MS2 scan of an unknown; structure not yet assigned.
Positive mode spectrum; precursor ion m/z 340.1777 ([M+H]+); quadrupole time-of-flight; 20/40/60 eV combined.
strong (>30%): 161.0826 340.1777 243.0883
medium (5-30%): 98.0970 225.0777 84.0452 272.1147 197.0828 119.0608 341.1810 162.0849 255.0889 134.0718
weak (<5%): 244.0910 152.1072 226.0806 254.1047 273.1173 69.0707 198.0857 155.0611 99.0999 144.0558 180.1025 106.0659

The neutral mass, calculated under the [M+H]+ assumption, is 340.1777 - 1.0073 = 339.1704 Da.
Formula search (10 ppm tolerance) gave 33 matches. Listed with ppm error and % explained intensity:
C15H22FN5O3 -0.7 ppm, 89%
C16H26N3O3P -2.2 ppm, 89%
C18H21N5O2 +2.6 ppm, 89%
Result: C18H21N5O2 (+2.6 ppm, RDBE 11). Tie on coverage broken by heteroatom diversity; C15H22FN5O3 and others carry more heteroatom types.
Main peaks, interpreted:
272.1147 C13H14N5O2+, loss of C5H8
243.0883 C12H11N4O2+, loss of C6H11N
225.0777 C12H9N4O+, loss of C6H13NO
197.0828 C11H9N4+, loss of C7H13NO2
161.0826 C8H9N4+, loss of C10H13NO2
98.0970 C6H12N+, loss of C12H10N4O2
84.0452 C4H6NO+, loss of C14H16N4O
Everything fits O=C(Nc1ccccc1-c1nnc[nH]1)C1CC(=O)N(C2CCCC2)C1, a C18H21N5O2 molecule.
